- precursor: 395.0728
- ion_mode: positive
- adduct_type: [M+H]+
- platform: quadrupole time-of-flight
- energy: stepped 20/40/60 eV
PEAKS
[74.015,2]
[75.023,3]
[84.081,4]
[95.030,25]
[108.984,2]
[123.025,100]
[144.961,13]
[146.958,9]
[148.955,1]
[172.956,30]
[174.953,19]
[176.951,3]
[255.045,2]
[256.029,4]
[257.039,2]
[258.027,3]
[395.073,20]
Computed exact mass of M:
394.0651
The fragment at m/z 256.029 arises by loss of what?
C7H6FNO
Which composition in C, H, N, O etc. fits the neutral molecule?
C19H17Cl2FN2O2
Calc. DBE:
11
Deduced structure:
C1(NC(=O)c2ccc(F)cc2)CCN(C(=O)c2ccc(Cl)c(Cl)c2)CC1
